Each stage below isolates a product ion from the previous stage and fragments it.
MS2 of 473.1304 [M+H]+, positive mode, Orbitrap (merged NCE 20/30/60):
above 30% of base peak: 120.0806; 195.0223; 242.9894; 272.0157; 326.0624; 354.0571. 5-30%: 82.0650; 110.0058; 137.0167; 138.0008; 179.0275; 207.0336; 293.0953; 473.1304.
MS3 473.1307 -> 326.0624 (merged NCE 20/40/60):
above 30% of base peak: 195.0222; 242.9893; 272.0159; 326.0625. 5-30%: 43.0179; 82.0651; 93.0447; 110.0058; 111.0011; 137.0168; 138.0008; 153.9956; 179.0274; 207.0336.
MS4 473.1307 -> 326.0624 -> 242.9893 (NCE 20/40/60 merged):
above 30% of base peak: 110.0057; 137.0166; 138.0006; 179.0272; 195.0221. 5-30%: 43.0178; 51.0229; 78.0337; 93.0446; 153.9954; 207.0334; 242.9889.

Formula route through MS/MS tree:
C22H25N4O4S2+ -(C9H9NO)-> C13H16N3O3S2+ -(C5H9N)-> C8H7N2O3S2+
1. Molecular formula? C22H24N4O4S2
2. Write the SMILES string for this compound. Cc1nc(-c2cc(S(=O)(=O)N3CCC(C(=O)N4CCc5ccccc54)CC3)c(C)s2)no1
